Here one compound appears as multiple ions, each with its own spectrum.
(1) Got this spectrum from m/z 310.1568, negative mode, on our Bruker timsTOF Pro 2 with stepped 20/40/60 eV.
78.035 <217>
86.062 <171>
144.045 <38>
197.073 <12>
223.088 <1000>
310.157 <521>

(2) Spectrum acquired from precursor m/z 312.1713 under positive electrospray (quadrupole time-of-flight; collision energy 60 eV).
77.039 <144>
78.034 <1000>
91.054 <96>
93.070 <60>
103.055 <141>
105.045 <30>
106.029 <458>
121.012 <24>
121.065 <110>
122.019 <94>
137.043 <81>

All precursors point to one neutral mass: 311.1641 from 310.1568 as [M-H]-; 311.1640 from 312.1713 as [M+H]+.
{"formula": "C18H21N3O2", "fragments": "from the [M+H]+ precursor, 106.029 C6H4NO+, 103.055 C8H7+, 91.054 C7H7+, 78.034 C5H4N+, 77.039 C6H5+", "smiles": "CC(C)C(=O)NC(C)c1ccc(NC(=O)c2ccncc2)cc1"}
